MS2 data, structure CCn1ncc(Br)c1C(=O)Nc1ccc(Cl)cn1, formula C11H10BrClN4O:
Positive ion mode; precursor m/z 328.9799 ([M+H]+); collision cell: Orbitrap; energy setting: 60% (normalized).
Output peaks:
> 30 %	172.9348 [C4H2BrN2O+], 130.0054
5–30 %	200.9661 [C6H6BrN2O+], 162.0915, 155.0007 [C6H4ClN2O+], 146.9554 [C3H4BrN2+], 111.9948 [C5H3ClN+], 76.0181 [C5H2N+], 66.0099
≤ 5 %	174.9868 [C5H8BrN2+], 116.9334, 94.0525 [C5H6N2+], 68.0368
